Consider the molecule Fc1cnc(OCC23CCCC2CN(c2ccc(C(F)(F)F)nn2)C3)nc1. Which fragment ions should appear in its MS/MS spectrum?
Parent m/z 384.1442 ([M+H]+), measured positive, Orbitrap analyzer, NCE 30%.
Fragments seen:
384.145 9 C17H18F4N5O+
270.122 100 C13H15F3N3+
190.059 2 C7H7F3N3+
176.043 13 C6H5F3N3+
164.043 5 C5H5F3N3+
115.030 6 C4H4FN2O+
107.086 15 C8H11+
79.054 3 C6H7+
